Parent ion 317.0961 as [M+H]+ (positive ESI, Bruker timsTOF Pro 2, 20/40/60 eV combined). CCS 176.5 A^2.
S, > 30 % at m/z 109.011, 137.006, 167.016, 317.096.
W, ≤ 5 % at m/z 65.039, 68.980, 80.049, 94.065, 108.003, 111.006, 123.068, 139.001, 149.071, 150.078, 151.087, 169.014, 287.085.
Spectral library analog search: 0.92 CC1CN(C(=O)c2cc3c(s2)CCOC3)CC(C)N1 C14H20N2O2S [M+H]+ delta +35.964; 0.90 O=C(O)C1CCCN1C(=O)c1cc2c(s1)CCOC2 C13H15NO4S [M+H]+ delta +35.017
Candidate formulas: C9H22ClN4O2PS (-0.4 ppm), C16H16N2O3S (+2.1 ppm), C10H18F2N2O5S (-5.1 ppm), C13H14F2N2O5 (+5.5 ppm), C8H15ClF2N6O3 (+8.2 ppm); 64 CHNOPSFCl formulas within 10 ppm
Neutral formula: C16H16N2O3S
Detected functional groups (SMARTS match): amide, pyridine, thiophene
Any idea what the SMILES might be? Cc1cnc2c(c1)N(C(=O)c1cc3c(s1)CCOC3)CCO2
